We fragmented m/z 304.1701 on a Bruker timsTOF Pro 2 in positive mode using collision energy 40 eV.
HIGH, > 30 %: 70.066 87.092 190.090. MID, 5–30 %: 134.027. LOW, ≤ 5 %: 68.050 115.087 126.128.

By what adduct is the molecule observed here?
[M+H]+
From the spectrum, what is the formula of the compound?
C13H25N3O3S
Which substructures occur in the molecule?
amide, secondary amine, sulfonamide, piperazine, pyrrolidine
Report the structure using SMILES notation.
CC(C)CS(=O)(=O)N1CCCC1C(=O)N1CCNCC1
